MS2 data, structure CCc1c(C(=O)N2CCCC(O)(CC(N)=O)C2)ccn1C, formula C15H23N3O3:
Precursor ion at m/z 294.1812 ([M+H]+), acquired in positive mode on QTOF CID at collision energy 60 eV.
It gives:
	93.058 <100> C6H7N+
	136.077 <89> C8H10NO+
	121.053 <49> C7H7NO+
	108.081 <36> C7H10N+
	92.050 <9> C6H6N+
	80.050 <5> C5H6N+
	67.043 <4> C4H5N+
	107.073 <4> C7H9N+
	108.045 <3> C6H6NO+
	79.055 <3> C6H7+
	81.071 <3> C6H9+
	91.055 <2> C7H7+
	96.081 <2> C6H10N+
